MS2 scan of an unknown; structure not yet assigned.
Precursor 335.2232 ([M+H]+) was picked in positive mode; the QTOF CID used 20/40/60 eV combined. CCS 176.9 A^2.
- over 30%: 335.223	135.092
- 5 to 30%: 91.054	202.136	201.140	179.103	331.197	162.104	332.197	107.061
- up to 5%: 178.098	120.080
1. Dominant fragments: 202.136 C12H16N3+, 201.140 C13H17N2+, 162.104 C9H12N3+, 135.092 C8H11N2+, 120.080 C8H10N+, 107.061 C6H7N2+, 91.054 C7H7+
2. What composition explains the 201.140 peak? C13H17N2+
3. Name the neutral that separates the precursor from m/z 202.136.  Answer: C9H11N
4. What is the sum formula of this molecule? C21H26N4
5. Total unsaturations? 11
6. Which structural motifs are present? tertiary amine, aniline nitrogen, benzene ring, pyrrolidine, pyrimidine
7. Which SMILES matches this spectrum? c1ccc(CN2CC3CN(c4ncnc5c4CCCC5)CC3C2)cc1
